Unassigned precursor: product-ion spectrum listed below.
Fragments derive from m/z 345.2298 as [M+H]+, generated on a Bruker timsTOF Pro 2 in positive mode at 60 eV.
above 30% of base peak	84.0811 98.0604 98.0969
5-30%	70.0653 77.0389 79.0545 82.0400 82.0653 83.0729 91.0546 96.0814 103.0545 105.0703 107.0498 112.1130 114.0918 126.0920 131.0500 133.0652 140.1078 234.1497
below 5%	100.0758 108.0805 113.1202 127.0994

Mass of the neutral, [M+H]+ basis: 345.2298 - 1.0073 = 344.2225 Da
21 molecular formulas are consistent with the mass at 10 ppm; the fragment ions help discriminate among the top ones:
C16H29FN4O3 +0.4 ppm, 94%
C17H33N2O3P -1.0 ppm, 93%
C19H28N4O2 +3.8 ppm, 100%
C16H32N4O2S -6.0 ppm, 94%
C12H25FN10O +8.3 ppm, 98%
Most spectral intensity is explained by C19H28N4O2; it sits at +3.8 ppm with RDBE 8.
Consistent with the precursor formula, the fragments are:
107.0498 C7H7O+, loss of C12H22N4O
105.0703 C8H9+, loss of C11H20N4O2
98.0969 C6H12N+, loss of C13H17N3O2
98.0604 C5H8NO+, loss of C14H21N3O
91.0546 C7H7+, loss of C12H22N4O2
84.0811 C5H10N+, loss of C14H19N3O2
79.0545 C6H7+, loss of C13H22N4O2
77.0389 C6H5+, loss of C13H24N4O2; phenyl
70.0653 C4H8N+, loss of C15H21N3O2
Result: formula C19H28N4O2, SMILES CC(C)n1ncnc1CN1CC(COc2ccccc2)OC(C)(C)C1
